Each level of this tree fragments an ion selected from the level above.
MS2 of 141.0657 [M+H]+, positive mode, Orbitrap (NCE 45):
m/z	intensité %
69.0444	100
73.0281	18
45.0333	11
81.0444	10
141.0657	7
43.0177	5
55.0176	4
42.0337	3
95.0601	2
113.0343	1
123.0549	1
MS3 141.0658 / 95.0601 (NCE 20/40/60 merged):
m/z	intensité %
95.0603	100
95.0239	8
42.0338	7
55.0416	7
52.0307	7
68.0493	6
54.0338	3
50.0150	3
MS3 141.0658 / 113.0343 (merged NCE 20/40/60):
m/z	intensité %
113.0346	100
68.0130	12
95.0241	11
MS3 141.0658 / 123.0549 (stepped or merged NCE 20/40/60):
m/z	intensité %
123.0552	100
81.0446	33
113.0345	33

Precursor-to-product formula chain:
C6H9N2O2+, minus CH2O2 gives C5H7N2+
C6H9N2O2+, minus C2H4 gives C4H5N2O2+
C6H9N2O2+, minus H2O gives C6H7N2O+
1. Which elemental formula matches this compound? C6H8N2O2
2. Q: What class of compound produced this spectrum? Organoheterocyclic compounds / Azoles
3. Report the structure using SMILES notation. O=C(O)CCn1ccnc1
